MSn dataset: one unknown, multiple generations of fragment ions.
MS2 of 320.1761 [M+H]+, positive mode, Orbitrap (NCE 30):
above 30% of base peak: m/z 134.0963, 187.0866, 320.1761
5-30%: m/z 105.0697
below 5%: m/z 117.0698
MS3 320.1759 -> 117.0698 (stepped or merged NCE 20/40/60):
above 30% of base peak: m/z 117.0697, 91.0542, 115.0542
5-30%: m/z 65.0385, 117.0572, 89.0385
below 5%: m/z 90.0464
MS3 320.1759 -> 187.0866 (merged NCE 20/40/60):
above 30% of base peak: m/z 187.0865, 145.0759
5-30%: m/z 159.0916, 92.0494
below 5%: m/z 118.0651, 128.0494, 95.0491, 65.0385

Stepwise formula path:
C20H22N3O+ -(C11H13N3O)-> C9H9+
C20H22N3O+ -(C9H11N)-> C11H11N2O+
Identify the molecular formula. C20H21N3O. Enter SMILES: Cn1c(C2CC(=O)N(CCc3ccccc3)C2)nc2ccccc21.
